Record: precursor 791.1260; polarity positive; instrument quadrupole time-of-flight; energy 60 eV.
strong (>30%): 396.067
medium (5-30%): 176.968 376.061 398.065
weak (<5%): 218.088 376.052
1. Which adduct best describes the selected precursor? [2M+H]+
2. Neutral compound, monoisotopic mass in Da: 395.0585
3. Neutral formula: C14H16F3N3O3S2
4. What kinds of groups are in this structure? methoxy; sulfonamide; thiophene; imidazole; trifluoromethyl
5. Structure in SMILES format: COc1ccsc1S(=O)(=O)NCC1CCc2nc(C(F)(F)F)cn2C1
